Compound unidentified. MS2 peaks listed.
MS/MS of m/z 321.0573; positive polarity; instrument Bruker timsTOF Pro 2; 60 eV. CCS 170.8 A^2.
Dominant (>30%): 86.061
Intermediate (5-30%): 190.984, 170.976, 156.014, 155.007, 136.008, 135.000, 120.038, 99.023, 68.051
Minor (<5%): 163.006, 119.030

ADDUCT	[M+H]+
FORMULA	C13H15Cl2FN2O2
SMILES	CC(NC(=O)C1CC(O)CN1)c1c(Cl)ccc(F)c1Cl
